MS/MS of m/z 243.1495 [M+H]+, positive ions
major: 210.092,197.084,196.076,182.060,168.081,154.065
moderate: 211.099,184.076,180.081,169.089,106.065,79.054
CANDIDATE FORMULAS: C7H20ClFN6 (+0.1 ppm), C15H18N2O (+1.3 ppm), C12H19FN2O2 (-3.4 ppm)
FORMULA: C15H18N2O
FRAGMENTS: 210.092 C14H12NO+, 197.084 C13H11NO+, 196.076 C13H10NO+, 184.076 C12H10NO+, 182.060 C12H8NO+, 169.089 C12H11N+, 168.081 C12H10N+, 154.065 C11H8N+
NP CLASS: Alkaloids / Pseudoalkaloids
NAME: Huperzine A
SMILES: CC=C1C2C=C(C)CC1(N)c1ccc(=O)[nH]c1C2
INSTRUMENT: Orbitrap ID-X
COLLISION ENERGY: NCE 60
